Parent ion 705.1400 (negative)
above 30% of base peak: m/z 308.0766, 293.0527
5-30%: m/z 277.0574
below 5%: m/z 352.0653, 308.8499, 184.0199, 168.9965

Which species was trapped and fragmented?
[2M-H]-
State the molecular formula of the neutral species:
C16H16FNO5S
Which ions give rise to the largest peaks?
308.0766 C15H15FNO3S-
Which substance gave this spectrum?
2-{3-[(2-fluoro-5-methylphenyl)sulfamoyl]-4-methoxyphenyl}acetic acid
SMILES:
COc1ccc(CC(=O)O)cc1S(=O)(=O)Nc1cc(C)ccc1F
Which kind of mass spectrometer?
Bruker timsTOF Pro 2
Energy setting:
40 eV
Collision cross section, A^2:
235.6
